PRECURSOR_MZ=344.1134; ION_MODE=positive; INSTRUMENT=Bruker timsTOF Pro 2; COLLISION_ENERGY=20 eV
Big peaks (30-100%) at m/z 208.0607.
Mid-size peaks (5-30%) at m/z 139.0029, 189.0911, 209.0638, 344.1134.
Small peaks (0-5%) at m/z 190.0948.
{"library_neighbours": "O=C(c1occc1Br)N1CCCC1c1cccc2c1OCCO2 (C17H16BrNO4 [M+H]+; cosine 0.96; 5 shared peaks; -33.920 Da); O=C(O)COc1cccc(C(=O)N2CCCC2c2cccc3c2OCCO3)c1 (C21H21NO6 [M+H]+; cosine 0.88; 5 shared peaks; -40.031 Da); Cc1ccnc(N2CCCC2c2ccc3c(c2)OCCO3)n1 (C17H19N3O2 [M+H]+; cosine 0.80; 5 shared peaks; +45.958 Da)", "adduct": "[M+H]+", "formula": "C18H17NO6", "smiles": "O=C(O)c1coc(C(=O)N2CCCC2c2ccc3c(c2)OCCO3)c1"}
